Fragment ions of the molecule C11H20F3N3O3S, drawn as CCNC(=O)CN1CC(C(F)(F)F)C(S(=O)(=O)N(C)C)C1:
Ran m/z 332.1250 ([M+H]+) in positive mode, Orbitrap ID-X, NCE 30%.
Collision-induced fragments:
abundant, 30-100%: 150.0524 [C6H7F3N+],259.0720 [C8H14F3N2O2S+]
less abundant, 5-30%: 152.0680 [C6H9F3N+],216.0305 [C6H9F3NO2S+],223.1051 [C9H14F3N2O+]
low abundance, 0-5%: 332.1243 [C11H21F3N3O3S+]
